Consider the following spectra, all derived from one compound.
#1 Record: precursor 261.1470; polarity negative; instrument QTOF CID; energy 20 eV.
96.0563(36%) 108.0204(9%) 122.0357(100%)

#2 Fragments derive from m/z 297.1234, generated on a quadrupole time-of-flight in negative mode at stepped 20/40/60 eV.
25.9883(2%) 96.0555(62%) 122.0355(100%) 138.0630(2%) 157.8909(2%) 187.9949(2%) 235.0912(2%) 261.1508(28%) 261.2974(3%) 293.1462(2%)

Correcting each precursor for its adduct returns 262.1543 from 261.1470 as [M-H]-, 262.1540 from 297.1234 as [M+Cl]-.
FORMULA: C12H18N6O
FRAGMENTS: from the [M-H]- precursor, 122.0357 C5H4N3O-; 108.0204 C4H2N3O-; 96.0563 C4H6N3-
SMILES: n1cc(C)c(NC(=O)Nc2cnn(CC(C)C)c2)[nH]1
